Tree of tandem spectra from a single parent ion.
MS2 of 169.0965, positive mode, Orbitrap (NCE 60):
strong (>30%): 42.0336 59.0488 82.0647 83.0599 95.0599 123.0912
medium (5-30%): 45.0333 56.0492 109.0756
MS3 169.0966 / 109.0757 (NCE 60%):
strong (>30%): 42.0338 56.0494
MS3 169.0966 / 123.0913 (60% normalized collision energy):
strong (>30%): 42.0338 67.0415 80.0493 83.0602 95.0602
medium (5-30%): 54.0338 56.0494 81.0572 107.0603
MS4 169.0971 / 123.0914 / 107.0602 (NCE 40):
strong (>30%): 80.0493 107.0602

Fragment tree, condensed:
C8H13N2O2+, minus C2H4O2 gives C6H9N2+
C8H13N2O2+, minus CH2O2 gives C7H11N2+, minus CH4 gives C6H7N2+
What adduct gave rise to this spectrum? [M+H]+. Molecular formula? C8H12N2O2. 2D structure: Cn1cc(C(C)(C)C(=O)O)cn1.
